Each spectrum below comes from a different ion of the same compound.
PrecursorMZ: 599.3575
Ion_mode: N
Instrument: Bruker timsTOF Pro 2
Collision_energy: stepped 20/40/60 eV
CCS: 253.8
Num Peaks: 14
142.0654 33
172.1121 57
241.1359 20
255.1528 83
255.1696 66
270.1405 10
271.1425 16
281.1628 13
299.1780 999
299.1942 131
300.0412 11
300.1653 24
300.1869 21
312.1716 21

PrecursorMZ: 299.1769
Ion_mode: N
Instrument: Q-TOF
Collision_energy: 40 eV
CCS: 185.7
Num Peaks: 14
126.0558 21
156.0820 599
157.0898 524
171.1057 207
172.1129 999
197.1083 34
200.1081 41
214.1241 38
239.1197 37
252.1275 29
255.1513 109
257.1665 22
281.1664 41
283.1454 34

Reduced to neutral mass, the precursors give 300.1824 from 599.3575 as [2M-H]-; 300.1842 from 299.1769 as [M-H]-.
{"formula": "C18H24N2O2", "fragments": "from the [2M-H]- precursor, 299.1780 C18H23N2O2-; 255.1528 C16H19N2O-; 172.1121 C12H14N-", "smiles": "CC(O)C1(NC(=O)c2cc3cc(C(C)(C)C)ccc3[nH]2)CC1"}
